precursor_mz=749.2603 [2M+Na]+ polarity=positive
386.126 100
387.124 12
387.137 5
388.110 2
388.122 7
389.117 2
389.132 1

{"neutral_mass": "363.1365", "formula": "C16H21N5O3S", "fragments": "386.126 C16H21N5NaO3S+", "instrument": "Bruker timsTOF Pro 2", "collision_energy": "60 eV", "ccs": "256.8"}
